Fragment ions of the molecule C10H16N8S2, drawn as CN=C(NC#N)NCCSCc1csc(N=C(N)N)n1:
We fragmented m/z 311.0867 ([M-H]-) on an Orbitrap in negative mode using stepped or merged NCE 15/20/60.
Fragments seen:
abundant (> 30 %): [111.0018 [C4H3N2S-]; 269.0638 [C9H13N6S2-]]
less abundant (5–30 %): [41.0141 [CHN2-]; 58.9956 [C2H3S-]; 97.0515 [C3H5N4-]; 155.0392 [C5H7N4S-]; 157.0548 [C5H9N4S-]; 311.0853 [C10H15N8S2-]]
